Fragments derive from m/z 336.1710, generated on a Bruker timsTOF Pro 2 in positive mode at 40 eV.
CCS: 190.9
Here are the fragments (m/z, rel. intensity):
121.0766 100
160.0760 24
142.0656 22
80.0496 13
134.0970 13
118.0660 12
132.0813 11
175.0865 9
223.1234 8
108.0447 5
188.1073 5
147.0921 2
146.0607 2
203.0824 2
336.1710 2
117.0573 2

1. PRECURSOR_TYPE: [M+H]+
2. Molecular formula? C20H21N3O2
3. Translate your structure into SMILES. Cc1ccc2c(c1)N(C(=O)C1CC(=O)N(C)C1c1cccnc1)CC2
